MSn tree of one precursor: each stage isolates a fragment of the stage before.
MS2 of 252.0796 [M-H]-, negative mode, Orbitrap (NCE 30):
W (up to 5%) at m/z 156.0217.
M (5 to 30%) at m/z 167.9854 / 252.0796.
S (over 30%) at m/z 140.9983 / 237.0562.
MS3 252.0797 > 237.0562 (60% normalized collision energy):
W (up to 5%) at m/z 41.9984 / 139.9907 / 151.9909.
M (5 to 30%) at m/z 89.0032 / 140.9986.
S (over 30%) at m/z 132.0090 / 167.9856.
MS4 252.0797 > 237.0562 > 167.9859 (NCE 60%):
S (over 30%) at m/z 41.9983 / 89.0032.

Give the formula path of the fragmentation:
C13H15ClNO2- -(CH3)-> C12H12ClNO2- -(C5H9)-> C7H3ClNO2-
1. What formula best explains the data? C13H16ClNO2
2. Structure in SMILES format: c1cc(NC(=O)C2CC2(C)C)cc(Cl)c1OC
